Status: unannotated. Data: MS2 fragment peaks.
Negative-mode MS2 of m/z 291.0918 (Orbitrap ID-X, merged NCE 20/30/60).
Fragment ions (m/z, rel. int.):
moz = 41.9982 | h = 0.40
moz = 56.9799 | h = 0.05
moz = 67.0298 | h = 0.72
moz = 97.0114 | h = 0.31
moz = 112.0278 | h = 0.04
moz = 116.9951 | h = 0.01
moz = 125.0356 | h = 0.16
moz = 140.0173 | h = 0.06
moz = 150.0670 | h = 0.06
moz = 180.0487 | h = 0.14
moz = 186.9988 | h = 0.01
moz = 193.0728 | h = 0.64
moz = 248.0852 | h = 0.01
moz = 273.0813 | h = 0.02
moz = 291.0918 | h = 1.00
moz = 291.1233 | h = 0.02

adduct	[M-H]-
formula	C13H16N4O2S
smiles	C(C)(Cn1cccn1)(NC(=O)c1cc(C)cs1)C(N)=O
